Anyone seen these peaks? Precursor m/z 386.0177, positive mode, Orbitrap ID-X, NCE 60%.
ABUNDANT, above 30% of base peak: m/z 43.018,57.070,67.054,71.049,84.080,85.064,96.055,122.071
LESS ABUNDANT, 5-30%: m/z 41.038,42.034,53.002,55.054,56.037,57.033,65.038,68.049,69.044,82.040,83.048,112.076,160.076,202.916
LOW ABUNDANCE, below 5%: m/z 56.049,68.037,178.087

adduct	[M+H]+
formula	C14H16BrN3O3S
smiles	O=S(=O)(Nc1cnn(CC2CCCO2)c1)c1cccc(Br)c1
